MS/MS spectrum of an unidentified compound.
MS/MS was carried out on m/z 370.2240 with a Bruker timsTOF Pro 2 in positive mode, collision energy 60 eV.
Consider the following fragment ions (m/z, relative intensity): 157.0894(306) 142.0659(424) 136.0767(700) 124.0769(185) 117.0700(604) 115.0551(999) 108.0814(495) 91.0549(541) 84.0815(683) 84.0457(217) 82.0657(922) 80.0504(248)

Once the [M+H]+ adduct is accounted for, M = 370.2240 - 1.0073 = 369.2167 Da.
Candidates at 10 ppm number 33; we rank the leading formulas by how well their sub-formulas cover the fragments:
C20H27N5O2 +0.7 ppm, 100%
C17H28FN5O3 -2.4 ppm, 93%
C18H32N3O3P -3.8 ppm, 93%
C17H31N5O2S -8.5 ppm, 93%
Highest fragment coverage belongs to C20H27N5O2, which deviates by +0.7 ppm and has RDBE 10.
Fragment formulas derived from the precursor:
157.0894 C11H11N+, loss of C9H17N4O2
142.0659 C10H8N+, loss of C10H20N4O2
117.0700 C9H9+, loss of C11H19N5O2
115.0551 C9H7+, loss of C11H21N5O2
91.0549 C7H7+, loss of C13H21N5O2
84.0815 C5H10N+, loss of C15H18N4O2; tetrahydropyridinium (piperidine type)
84.0457 C4H6NO+, loss of C16H22N4O
82.0657 C5H8N+, loss of C15H20N4O2
80.0504 C5H6N+, loss of C15H22N4O2
Which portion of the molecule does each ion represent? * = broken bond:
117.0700 *CC(*)(C)c1ccccc1
115.0551 *CC(*)(C)c1ccccc1
84.0815 *C1CCNCC1
82.0657 *C1CCNCC1
Correct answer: Cc1c(C(=O)N2CCOC(C)(c3ccccc3)C2)nnn1C1CCNCC1 with formula C20H27N5O2
